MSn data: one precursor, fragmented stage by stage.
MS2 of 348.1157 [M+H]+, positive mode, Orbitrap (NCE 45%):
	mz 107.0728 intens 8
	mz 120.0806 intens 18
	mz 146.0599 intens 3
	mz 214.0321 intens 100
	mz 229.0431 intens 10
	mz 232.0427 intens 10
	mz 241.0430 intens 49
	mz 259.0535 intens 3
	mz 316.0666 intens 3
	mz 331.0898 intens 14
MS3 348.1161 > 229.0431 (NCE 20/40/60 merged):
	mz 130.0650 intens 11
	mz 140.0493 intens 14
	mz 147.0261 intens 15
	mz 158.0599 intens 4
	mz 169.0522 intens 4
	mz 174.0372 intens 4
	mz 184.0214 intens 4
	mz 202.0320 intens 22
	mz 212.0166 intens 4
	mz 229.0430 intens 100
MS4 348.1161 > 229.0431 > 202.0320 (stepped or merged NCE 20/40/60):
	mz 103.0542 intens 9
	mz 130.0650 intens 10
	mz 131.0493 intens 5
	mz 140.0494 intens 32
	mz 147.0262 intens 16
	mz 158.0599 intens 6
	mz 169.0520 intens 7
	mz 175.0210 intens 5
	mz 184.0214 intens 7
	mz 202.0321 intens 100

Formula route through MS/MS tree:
C20H18N3OS+ -(C8H9N)-> C12H9N2OS+ -(CHN)-> C11H8NOS+
FORMULA: C20H17N3OS
SMILES: Cc1cccc(NCc2nc3scc(-c4ccccc4)c3c(=O)[nH]2)c1
